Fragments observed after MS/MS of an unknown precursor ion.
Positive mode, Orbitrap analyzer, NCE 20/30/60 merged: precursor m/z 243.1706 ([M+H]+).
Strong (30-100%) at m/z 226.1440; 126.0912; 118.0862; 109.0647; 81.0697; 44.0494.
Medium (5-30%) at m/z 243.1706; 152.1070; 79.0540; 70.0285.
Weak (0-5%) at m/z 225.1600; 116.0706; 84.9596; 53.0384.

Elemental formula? C12H22N2O3. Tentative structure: CCOC(=O)C(C)NC(=O)C1CCCC1CN.
